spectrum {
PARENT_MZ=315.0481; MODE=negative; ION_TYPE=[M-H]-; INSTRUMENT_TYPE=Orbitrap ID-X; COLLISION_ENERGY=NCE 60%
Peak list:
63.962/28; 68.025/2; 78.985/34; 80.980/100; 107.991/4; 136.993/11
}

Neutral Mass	316.0551
Candidate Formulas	C12H16N2O4S2 (+0.7 ppm), C15H13ClN4S (+1.4 ppm), C10H17ClO9 (-2.3 ppm), C15H12F4OS (+2.8 ppm); 40 CHNOPSFCl formulas within 5 ppm
Formula	C12H16N2O4S2
Rdbe	6
Smiles	CS(=O)(=O)c1cc(C(=O)NCC(=O)N2CCCC2)cs1
Name	5-methanesulfonyl-N-[2-oxo-2-(pyrrolidin-1-yl)ethyl]thiophene-3-carboxamide
